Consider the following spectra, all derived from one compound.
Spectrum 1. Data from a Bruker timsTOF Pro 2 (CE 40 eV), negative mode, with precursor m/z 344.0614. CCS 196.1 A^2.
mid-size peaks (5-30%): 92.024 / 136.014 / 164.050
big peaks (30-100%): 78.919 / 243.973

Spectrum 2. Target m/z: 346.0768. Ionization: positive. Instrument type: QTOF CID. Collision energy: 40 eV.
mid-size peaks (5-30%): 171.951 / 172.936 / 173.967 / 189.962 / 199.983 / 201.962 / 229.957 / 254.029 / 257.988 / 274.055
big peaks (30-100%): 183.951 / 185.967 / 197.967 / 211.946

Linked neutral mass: 345.0687 from 344.0614 as [M-H]-, 345.0695 from 346.0768 as [M+H]+
1. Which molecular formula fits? C13H20BrN3O3
2. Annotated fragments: from the [M+H]+ precursor, 211.946 C6H3BrN3O+; 197.967 C6H5BrN3+; 189.962 C4H5BrN3O+; 185.967 C5H5BrN3+; 183.951 C5H3BrN3+
3. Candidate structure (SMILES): CCOC(=O)c1ncc(Br)c(NCC(O)C(C)(C)C)n1
